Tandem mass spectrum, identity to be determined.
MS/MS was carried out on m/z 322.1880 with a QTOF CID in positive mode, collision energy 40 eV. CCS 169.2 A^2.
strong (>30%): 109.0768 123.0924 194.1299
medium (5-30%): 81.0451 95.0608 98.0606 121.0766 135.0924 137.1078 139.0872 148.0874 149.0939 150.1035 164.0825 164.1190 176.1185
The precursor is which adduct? [M+H]+
Provide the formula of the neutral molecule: C15H23N5O3
Give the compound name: 2-(1-ethyl-1H-pyrazol-4-yl)-4-{[3-(2-methoxyethyl)-1,2,4-oxadiazol-5-yl]methyl}morpholine
Tentative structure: CCn1cc(C2CN(Cc3nc(CCOC)no3)CCO2)cn1
